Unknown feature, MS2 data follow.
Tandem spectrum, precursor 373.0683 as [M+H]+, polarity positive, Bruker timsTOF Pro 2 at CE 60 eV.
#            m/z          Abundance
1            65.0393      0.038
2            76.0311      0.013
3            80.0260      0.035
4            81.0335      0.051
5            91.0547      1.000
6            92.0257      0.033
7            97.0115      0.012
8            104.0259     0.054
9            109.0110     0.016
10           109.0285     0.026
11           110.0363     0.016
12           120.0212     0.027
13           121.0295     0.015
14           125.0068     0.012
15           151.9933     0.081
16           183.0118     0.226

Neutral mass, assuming [M+H]+: 373.0683 - 1.0073 = 372.0610 Da.
Elemental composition C18H16N2O3S2 (+2.1 ppm, RDBE 12), picked from 178 formulas within 10 ppm.
Diagnostic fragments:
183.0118 C8H7O3S+, loss of C10H10N2S
151.9933 C7H4O2S+, loss of C11H13N2OS
104.0259 C7H4O+, loss of C11H13N2O2S2
91.0547 C7H7+, loss of C11H10N2O3S2; benzyl/tropylium
Assigned: N-(3-benzyl-2,3-dihydro-1,3-thiazol-2-ylidene)-2-methanesulfonylbenzamide / C18H16N2O3S2 / CS(=O)(=O)c1ccccc1C(=O)N=c1sccn1Cc1ccccc1
